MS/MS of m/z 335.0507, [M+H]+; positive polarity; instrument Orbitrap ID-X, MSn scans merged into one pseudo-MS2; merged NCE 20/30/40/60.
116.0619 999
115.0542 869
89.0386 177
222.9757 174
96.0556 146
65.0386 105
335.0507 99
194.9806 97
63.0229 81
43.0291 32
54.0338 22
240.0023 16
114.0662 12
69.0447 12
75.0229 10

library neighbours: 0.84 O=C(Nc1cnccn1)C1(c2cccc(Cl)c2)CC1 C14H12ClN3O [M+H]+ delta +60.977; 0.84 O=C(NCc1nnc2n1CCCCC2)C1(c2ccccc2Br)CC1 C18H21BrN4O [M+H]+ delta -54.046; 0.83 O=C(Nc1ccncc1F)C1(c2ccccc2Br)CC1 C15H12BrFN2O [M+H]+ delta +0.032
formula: C14H15BrN4O
groups: amide; benzene ring; aryl bromide
smiles: CC(NC(=O)C1(c2cccc(Br)c2)CC1)c1ncn[nH]1
